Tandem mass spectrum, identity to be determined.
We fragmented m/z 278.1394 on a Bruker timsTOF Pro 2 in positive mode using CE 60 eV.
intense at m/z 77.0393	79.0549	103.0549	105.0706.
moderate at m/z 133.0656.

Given [M+H]+, one obtains M = 278.1394 - 1.0073 = 277.1321 Da.
10 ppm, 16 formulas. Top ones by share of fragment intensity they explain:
C16H15N5 -2.2 ppm, 100%
C15H19NO4 +2.6 ppm, 100%
C15H20ClN3 -8.8 ppm, 100%
Fragment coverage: C15H19NO4 equals C16H15N5. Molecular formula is C15H19NO4 (+2.6 ppm, RDBE 7).
Reading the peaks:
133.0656 C9H9O+, loss of C6H11NO3
105.0706 C8H9+, loss of C7H11NO4
103.0549 C8H7+, loss of C7H13NO4
79.0549 C6H7+, loss of C9H13NO4
77.0393 C6H5+, loss of C9H15NO4; phenyl
We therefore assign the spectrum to c1(C)ccc(C(=O)N2CCC(O)(C(=O)O)CC2)c(C)c1, a compound of formula C15H19NO4.
